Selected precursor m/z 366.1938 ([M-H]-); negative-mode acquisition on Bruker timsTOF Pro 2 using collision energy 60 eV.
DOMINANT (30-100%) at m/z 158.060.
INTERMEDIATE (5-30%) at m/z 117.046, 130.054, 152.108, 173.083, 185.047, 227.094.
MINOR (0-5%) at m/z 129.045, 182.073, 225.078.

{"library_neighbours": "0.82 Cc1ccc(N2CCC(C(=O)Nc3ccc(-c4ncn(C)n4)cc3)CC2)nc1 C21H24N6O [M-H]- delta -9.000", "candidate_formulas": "C20H25N5O2 (+0.7 ppm), C15H28F3N5S (-1.8 ppm), C15H31FN3O4P (-6.9 ppm), C17H26F5N3 (-9.8 ppm); 34 CHNOPSFCl formulas within 10 ppm", "formula": "C20H25N5O2", "fragments": "185.047 C9H5N4O-; 173.083 C9H9N4-; 158.060 C10H8NO-", "groups": "amide; lactam; benzene ring", "smiles": "c1(NC(=O)C2CC(=O)N(C3CCCCC3)C2)ccc(-c2nncn2C)cc1"}
